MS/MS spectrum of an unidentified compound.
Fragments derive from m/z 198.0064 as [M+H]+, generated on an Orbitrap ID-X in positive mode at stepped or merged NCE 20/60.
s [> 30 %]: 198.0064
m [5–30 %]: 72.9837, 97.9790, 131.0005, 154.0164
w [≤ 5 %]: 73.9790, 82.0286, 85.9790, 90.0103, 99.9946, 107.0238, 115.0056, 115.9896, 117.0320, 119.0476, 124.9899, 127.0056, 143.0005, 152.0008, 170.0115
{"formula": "C7H4ClN3O2", "smiles": "O=C(O)c1cn2cc(Cl)cnc2n1"}
